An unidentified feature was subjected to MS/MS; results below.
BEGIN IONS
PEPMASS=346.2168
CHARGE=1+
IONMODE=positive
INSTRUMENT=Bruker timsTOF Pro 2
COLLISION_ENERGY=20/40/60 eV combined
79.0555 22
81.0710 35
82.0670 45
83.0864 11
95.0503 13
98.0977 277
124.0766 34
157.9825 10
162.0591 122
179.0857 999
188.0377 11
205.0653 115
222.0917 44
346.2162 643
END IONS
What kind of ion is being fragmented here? [M+H]+. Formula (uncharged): C16H31N3O3S. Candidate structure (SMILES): C1CN(C(=O)NC(C)CC2CCCCC2)CCC1CS(N)(=O)=O.
